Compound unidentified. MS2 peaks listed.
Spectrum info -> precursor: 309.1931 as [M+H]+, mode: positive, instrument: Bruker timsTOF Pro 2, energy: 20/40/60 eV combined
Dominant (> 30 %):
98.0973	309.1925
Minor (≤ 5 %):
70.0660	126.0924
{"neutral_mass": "308.1848", "precursor_ion": "C15H25N4O3+", "formula": "C15H24N4O3", "groups": "amide; tertiary amine; morpholine", "smiles": "CCN(CC(=O)N1CCOC(C)C1c1nc(C)no1)C1CC1"}
